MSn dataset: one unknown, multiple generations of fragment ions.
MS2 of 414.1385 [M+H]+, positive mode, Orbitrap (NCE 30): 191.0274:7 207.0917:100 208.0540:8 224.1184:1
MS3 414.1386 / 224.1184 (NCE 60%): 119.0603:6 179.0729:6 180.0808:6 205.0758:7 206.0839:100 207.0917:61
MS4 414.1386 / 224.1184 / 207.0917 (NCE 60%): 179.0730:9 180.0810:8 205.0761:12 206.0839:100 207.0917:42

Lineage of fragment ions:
C23H20N5OS+, minus C9H6N2OS gives C14H14N3+, minus H3N gives C14H11N2+
Q: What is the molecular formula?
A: C23H19N5OS
Q: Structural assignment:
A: O=C(Cc1csc(-n2cccc2)n1)NC(c1ccccc1)c1nc2ccccc2[nH]1
